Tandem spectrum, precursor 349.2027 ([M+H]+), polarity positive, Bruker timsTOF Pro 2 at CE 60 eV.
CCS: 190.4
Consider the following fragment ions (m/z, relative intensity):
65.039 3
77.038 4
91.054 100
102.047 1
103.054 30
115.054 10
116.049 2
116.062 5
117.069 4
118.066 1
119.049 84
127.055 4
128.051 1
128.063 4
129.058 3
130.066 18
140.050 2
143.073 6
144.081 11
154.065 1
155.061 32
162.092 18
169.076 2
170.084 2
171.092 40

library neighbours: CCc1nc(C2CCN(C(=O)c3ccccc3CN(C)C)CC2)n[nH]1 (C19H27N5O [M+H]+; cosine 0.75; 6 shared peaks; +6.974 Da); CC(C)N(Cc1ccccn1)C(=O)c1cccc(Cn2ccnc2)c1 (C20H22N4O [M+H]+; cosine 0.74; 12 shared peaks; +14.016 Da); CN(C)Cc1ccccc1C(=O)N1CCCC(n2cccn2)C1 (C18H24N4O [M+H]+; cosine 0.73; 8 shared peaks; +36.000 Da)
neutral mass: 348.1950
candidate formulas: C21H24N4O (+1.2 ppm), C13H25F5N4O (+1.6 ppm), C14H29N4O4P (+8.0 ppm); 35 CHNOPSFCl formulas within 10 ppm
formula: C21H24N4O
diagnostic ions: 91.054 = benzyl/tropylium; 77.038 = phenyl
groups: amide; tertiary amine; benzene ring; pyrazole
smiles: CN(C)Cc1ccccc1C(=O)NCc1cccc(-c2cnn(C)c2)c1
name: 2-[(dimethylamino)methyl]-N-{[3-(1-methyl-1H-pyrazol-4-yl)phenyl]methyl}benzamide
